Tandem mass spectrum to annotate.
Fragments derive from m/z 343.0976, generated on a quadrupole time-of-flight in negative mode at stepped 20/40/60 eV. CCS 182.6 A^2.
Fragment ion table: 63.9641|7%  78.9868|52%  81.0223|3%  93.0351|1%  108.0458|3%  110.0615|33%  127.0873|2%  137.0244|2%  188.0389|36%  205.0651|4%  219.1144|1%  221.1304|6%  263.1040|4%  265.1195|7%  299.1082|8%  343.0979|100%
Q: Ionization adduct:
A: [M-H]-
Q: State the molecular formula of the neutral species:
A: C14H20N2O6S
Q: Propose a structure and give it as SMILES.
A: Cc1oc(CNC(=O)C2CCCCN2S(C)(=O)=O)cc1C(=O)O
Q: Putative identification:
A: 5-{[(1-methanesulfonylpiperidin-2-yl)formamido]methyl}-2-methylfuran-3-carboxylic acid
